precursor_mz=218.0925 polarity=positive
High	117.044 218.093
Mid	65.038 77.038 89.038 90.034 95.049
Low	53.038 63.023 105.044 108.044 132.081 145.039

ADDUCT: [M+H]+
FORMULA: C11H11N3O2
SMILES: CCc1nc(C(=O)O)nn1-c1ccccc1
NAME: 5-ethyl-1-phenyl-1H-1,2,4-triazole-3-carboxylic acid
INSTRUMENT: Orbitrap ID-X
COLLISION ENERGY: stepped or merged NCE 20/45/60
